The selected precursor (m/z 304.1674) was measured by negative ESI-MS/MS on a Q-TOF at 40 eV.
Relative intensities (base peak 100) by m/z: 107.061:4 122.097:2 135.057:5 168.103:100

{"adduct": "[M-H]-", "candidate_formulas": "C13H24FN3O4 (-1.3 ppm), C16H23N3O3 (+2.4 ppm), C16H26ClF2N (+8.2 ppm); 15 CHNOPSFCl formulas within 10 ppm", "formula": "C16H23N3O3", "smiles": "Cc1cc(C)n(CC(=O)N2C(C(=O)O)CC3CCCCC32)n1"}
